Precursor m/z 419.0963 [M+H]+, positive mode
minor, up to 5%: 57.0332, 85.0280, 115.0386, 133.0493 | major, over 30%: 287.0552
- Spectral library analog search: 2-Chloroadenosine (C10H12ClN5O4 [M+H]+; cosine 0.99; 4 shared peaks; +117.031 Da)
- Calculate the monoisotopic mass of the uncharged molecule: 418.0900
- Provide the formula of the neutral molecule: C20H18O10
- What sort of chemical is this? Flavonoids / Flavonoid glycosides
- NP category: Shikimates and Phenylpropanoids / Flavonoids / Flavonols
- Deduced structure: O=c1c(OC2OC(CO)C(O)C2O)c(-c2ccc(O)cc2)oc2cc(O)cc(O)c12
- Common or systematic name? Juglanin
- Instrument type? Orbitrap ID-X
- Which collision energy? NCE 20%
